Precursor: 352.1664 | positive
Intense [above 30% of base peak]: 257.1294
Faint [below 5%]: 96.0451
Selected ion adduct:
[M+H]+
Which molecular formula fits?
C20H21N3O3
What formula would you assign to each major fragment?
257.1294 C15H17N2O2+, 96.0451 C5H6NO+
What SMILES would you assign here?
COC1CC(COc2cccnc2)N(C(=O)Cc2ccc(C#N)cc2)C1
Common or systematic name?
4-{2-[(2S,4R)-4-methoxy-2-[(pyridin-3-yloxy)methyl]pyrrolidin-1-yl]-2-oxoethyl}benzonitrile
Instrument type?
Bruker timsTOF Pro 2
CE:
20 eV
Collision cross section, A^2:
180.3
